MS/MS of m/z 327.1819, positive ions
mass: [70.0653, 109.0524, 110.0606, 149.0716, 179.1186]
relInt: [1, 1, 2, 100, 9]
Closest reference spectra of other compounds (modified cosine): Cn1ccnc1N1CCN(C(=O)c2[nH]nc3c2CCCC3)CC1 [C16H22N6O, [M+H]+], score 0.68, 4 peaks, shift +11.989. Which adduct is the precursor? [M+H]+. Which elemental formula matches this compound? C18H22N4O2. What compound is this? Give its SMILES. O=C(c1[nH]nc2c1CCCC2)N1CCC(OCc2ccncc2)C1. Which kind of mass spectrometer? Bruker timsTOF Pro 2. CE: 40 eV. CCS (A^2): 176.5.
